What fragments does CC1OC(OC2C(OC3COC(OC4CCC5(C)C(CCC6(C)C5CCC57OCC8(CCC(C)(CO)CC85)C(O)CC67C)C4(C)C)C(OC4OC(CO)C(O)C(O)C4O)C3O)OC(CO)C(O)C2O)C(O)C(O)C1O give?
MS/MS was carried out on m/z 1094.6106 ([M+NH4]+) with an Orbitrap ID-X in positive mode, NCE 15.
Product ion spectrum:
strong (>30%): 279.1078 309.1185 441.1613 457.3680
medium (5-30%): 129.0542 147.0650 225.0762 243.0867 255.0870 259.0807 261.0965 273.0970 295.1026 405.1404 421.3479 439.3574
